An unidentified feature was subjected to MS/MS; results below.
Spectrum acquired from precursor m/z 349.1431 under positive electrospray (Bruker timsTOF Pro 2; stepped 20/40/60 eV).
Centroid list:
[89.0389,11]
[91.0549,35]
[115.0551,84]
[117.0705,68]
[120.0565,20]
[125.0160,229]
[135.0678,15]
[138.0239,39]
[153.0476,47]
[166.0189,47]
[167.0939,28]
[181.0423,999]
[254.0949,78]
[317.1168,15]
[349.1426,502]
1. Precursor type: [M+H]+
2. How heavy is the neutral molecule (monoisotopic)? 348.1353
3. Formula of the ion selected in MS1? C17H22ClN4O2+
4. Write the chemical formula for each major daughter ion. 254.0949 C13H17ClNO2+, 181.0423 C10H10ClO+, 125.0160 C7H6Cl+, 117.0705 C9H9+, 115.0551 C9H7+
5. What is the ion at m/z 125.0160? C7H6Cl+
6. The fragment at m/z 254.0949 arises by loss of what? C4H5N3
7. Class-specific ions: 125.0160 = chlorobenzyl; 91.0549 = benzyl/tropylium
8. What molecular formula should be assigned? C17H21ClN4O2
9. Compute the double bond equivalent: 9
10. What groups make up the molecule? amide, methoxy, benzene ring, pyrrolidine, aryl chloride
11. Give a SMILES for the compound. COC1CC(c2ncn[nH]2)N(C(=O)c2ccc(C(C)C)c(Cl)c2)C1
